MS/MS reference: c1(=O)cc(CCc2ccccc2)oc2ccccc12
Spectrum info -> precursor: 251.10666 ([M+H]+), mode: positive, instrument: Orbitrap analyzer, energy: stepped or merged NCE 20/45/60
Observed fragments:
65.03835 | 3
91.05401 | 92 (C7H7+)
121.02823 | 13
160.05185 | 27 (C10H8O2+)
251.10669 | 100 (C17H15O2+)
